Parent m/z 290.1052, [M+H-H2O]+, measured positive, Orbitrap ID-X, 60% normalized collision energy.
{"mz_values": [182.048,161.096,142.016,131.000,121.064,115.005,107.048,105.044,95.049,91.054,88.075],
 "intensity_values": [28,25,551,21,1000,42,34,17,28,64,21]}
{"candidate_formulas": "C15H18ClN3O2 (-0.9 ppm), C7H20Cl2FN7O (-1.8 ppm), C8H15ClFN9O (+4.2 ppm); 19 CHNOPSFCl formulas within 5 ppm", "formula": "C15H18ClN3O2", "smiles": "COc1ccc(CC(C)(O)CNc2ncc(Cl)cn2)cc1"}
